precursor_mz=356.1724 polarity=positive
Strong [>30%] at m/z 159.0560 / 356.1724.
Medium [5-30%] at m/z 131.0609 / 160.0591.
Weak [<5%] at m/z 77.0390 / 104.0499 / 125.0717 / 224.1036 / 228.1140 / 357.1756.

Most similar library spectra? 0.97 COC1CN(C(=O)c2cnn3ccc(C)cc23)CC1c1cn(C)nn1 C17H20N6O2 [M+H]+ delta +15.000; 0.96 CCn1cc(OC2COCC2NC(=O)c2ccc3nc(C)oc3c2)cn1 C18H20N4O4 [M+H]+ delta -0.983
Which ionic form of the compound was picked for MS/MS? [M+H]+
Identify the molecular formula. C18H21N5O3
Peak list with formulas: 228.1140 C13H14N3O+; 224.1036 C10H14N3O3+; 159.0560 C9H7N2O+; 131.0609 C8H7N2+
Please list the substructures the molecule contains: amide; alcohol; pyridine; pyrrolidine; pyrazole
Suggested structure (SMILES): CCn1cc(OC2CN(C(=O)c3cnn4ccc(C)cc34)CC2O)cn1
Instrument: Bruker timsTOF Pro 2
Which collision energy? stepped 20/40/60 eV
Collision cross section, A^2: 190.2
